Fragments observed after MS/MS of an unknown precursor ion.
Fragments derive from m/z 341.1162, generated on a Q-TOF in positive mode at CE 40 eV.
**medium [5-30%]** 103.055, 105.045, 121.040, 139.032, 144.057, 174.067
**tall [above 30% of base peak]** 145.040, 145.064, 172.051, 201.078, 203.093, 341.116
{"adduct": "[M+H]+", "neutral_mass": "340.1091", "precursor_ion": "C18H18ClN4O+", "fragments": "203.093 C10H11N4O+; 201.078 C10H9N4O+; 172.051 C9H6N3O+; 145.064 C10H9O+; 139.032 C8H8Cl+", "formula": "C18H17ClN4O", "groups": "amide, benzene ring, pyridine, pyrazole, aryl chloride", "smiles": "c1ccc(Cl)c(C(C)N(C)C(=O)c2cnn(-c3cccnc3)c2)c1"}
